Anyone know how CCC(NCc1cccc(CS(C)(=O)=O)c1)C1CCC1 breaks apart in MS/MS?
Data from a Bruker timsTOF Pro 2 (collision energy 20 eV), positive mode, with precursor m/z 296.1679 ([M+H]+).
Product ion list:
  {97.102, 57} C7H13+
  {183.049, 999} C9H11O2S+
  {200.075, 122} C9H14NO2S+
  {296.169, 52} C16H26NO2S+
CCS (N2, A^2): 169.2
